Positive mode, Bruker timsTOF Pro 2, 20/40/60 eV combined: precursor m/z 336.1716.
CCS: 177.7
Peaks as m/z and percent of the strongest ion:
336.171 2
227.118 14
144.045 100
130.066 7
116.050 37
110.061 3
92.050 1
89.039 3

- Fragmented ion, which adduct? [M+H]+
- Composition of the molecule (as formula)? C20H21N3O2
- Structure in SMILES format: Cc1ccc(OC2CCN(C(=O)c3cccc4[nH]ccc34)CC2)nc1
